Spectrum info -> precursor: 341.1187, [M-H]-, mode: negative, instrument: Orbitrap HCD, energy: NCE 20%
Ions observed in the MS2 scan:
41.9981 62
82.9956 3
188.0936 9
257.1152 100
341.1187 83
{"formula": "C16H18N6OS", "smiles": "Cc1cc(C)n(-c2ccc(NCCNC(=O)c3cccs3)nn2)n1"}
